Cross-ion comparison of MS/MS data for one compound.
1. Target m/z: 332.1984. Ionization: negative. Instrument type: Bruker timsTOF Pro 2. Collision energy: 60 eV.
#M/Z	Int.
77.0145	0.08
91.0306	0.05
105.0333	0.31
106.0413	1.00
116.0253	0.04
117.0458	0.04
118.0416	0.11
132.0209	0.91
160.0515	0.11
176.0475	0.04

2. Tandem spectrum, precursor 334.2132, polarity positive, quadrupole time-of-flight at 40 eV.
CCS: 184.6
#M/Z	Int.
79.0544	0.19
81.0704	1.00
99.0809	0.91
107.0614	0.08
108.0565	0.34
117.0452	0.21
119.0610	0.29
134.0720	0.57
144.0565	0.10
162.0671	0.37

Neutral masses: 333.2057 from 332.1984 as [M-H]-, 333.2059 from 334.2132 as [M+H]+.
FORMULA: C18H27N3O3
FRAGMENTS: from the [M-H]- precursor, 160.0515 C8H6N3O-, 132.0209 C6H2N3O-, 118.0416 C6H4N3-, 106.0413 C5H4N3-, 91.0306 C5H3N2-
SMILES: CC(OCC1CCCCO1)C(=O)Nc1cc(C#N)cn1C(C)(C)C
